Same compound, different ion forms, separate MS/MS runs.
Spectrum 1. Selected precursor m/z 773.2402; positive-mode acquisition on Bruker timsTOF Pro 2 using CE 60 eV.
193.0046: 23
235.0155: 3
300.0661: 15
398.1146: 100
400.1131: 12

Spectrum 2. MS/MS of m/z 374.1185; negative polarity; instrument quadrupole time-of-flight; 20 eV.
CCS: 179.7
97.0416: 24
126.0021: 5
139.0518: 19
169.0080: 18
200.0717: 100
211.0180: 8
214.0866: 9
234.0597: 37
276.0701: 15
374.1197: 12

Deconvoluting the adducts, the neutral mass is 375.1255 from 773.2402 as [2M+Na]+; 375.1258 from 374.1185 as [M-H]-.
What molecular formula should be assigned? C18H21N3O4S. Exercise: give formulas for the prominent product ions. from the [M-H]- precursor, 276.0701 C14H14NO3S-; 234.0597 C12H12NO2S-; 169.0080 C6H5N2O2S-; 139.0518 C6H7N2O2-; 97.0416 C4H5N2O-. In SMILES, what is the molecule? Cc1cc(NC(=O)CSCC(=O)N(Cc2cccc(O)c2)C2CC2)no1.
